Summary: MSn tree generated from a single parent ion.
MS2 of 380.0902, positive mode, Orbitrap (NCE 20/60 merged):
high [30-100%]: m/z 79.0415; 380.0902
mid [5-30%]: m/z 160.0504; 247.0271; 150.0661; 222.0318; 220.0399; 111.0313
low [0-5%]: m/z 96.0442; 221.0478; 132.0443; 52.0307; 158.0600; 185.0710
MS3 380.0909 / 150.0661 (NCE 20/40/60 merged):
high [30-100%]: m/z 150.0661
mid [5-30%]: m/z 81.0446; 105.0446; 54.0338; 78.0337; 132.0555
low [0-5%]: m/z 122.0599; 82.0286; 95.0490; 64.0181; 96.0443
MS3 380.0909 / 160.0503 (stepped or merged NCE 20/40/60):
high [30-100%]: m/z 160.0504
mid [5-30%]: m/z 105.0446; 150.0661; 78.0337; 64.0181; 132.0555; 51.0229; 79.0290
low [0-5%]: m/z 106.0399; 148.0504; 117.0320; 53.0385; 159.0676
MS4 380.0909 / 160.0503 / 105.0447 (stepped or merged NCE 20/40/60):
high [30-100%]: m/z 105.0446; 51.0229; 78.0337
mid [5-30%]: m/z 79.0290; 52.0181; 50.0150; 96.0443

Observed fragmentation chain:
C19H15ClN5O2+, minus C11H9ClN2O gives C8H6N3O+, minus C2HNO gives C6H5N2+
- Ionized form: [M+H]+
- Elemental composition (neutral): C19H14ClN5O2
- Structural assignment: Cc1[nH]nc2ncc(C(=O)Nc3ccc(Oc4ccncc4)c(Cl)c3)cc12
